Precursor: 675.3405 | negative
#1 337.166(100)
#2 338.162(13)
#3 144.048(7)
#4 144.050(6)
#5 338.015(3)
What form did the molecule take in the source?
[2M-H]-
Neutral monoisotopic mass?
338.1743
Candidate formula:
C19H22N4O2
Determine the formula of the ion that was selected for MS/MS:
C38H43N8O4-
Product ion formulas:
337.166 C19H21N4O2-
Any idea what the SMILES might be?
O=c1[nH]c(C(=O)NCC(C)Cn2nc(C)cc2C)cc2ccccc12
MS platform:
Bruker timsTOF Pro 2
Which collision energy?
40 eV
CCS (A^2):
260.1
